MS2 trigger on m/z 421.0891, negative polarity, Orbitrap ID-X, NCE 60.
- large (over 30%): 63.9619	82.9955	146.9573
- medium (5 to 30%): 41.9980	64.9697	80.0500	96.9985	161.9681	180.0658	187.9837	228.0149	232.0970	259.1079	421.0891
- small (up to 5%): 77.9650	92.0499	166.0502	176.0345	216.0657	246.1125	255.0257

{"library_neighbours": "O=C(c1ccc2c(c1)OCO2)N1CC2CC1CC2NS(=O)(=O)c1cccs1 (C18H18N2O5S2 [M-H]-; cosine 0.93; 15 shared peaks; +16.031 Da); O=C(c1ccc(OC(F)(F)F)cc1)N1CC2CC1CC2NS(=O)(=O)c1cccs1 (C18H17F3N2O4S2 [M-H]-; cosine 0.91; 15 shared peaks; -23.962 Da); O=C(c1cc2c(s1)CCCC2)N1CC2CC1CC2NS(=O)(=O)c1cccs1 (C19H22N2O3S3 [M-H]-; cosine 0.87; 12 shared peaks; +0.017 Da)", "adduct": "[M-H]-", "formula": "C19H22N2O5S2", "fragments": "232.0970 C13H14NO3-; 180.0658 C9H10NO3-; 161.9681 C4H4NO2S2-; 146.9573 C4H3O2S2-; 96.9985 C4H3NS-; 82.9955 C4H3S-; 80.0500 C5H6N-; 63.9619 O2S-", "diagnostic_ions": "41.9980 = cyanate", "smiles": "COc1cc(OC)cc(C(=O)N2CC3CC2CC3NS(=O)(=O)c2cccs2)c1"}
